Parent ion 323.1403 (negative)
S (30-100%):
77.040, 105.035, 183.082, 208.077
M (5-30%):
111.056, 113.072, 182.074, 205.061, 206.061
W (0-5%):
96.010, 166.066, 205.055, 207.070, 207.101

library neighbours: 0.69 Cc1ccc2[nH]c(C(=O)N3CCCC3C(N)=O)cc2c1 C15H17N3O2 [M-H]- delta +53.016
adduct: [M-H]-
formula: C19H20N2O3
precursor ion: C19H19N2O3-
fragments: 208.077 C14H10NO-; 183.082 C13H11O-; 77.040 C6H5-
smiles: O=C1CCC(NC(=O)c2cc(Cc3ccccc3)ccc2O)CN1
instrument: Bruker timsTOF Pro 2
collision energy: 60 eV
ccs: 188.2
